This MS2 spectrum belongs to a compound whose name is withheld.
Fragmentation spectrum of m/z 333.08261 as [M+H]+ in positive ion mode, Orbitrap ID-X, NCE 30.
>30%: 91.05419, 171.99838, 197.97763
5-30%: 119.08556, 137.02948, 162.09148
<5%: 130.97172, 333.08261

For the [M+H]+ case the neutral comes to 333.08261 - 1.0073 = 332.0753 Da.
Elemental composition C17H17ClN2OS (+1.0 ppm, RDBE 10), picked from 44 formulas within 5 ppm.
Consistent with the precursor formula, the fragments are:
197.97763 C8H5ClNOS+, loss of C9H13N
171.99838 C7H7ClNS+, loss of C10H11NO
162.09148 C10H12NO+, loss of C7H6ClNS
137.02948 C7H7NS+, loss of C10H11ClNO
119.08556 C9H11+, loss of C8H7ClN2OS
91.05419 C7H7+, loss of C10H11ClN2OS; benzyl/tropylium
Pieces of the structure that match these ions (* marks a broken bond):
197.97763 *C(=O)c1cc2sc(Cl)cc2n1C
171.99838 *c1cc2sc(Cl)cc2n1C
162.09148 *C(=O)NCC(C)c1ccccc1
137.02948 *c1cc2c(cc(*)n2C)s1
Formula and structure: C17H17ClN2OS; CC(CNC(=O)c1cc2sc(Cl)cc2n1C)c1ccccc1
